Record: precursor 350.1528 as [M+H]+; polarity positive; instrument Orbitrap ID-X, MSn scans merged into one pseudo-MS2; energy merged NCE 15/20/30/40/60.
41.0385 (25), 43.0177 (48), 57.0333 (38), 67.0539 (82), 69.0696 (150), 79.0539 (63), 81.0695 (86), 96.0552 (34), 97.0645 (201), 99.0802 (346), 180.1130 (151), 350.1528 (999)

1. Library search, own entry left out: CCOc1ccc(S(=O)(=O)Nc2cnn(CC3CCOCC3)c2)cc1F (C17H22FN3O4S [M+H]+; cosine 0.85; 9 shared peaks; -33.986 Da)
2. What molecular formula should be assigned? C17H23N3O3S
3. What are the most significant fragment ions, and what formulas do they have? 180.1130 C9H14N3O+, 99.0802 C6H11O+, 97.0645 C6H9O+, 81.0695 C6H9+, 69.0696 C5H9+
4. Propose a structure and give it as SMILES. Cc1ccc(C)c(S(=O)(=O)Nc2cnn(CC3CCOCC3)c2)c1
